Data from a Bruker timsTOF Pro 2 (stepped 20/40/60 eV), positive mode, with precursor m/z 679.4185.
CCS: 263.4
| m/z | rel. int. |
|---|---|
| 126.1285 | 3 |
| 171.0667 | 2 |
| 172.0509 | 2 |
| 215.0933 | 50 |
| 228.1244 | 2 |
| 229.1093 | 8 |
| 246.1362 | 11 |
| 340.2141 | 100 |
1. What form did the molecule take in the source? [2M+H]+
2. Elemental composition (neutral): C19H25N5O
3. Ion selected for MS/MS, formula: C38H51N10O2+
4. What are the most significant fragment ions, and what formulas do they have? 340.2141 C19H26N5O+, 246.1362 C12H16N5O+, 215.0933 C11H11N4O+
5. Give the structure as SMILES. c1ccccc1-n1cnc(C(=O)N2CCN(C)CC23CCCCC3)n1
